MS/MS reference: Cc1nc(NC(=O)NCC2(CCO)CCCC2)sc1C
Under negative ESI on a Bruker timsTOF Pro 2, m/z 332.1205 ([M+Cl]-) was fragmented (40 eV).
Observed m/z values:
mz 48.0320 | h 0.05
mz 112.0092 | h 0.05
mz 127.0336 | h 1.00 | label C5H7N2S-
mz 168.1026 | h 0.09 | label C9H14NO2-
CCS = 185.0
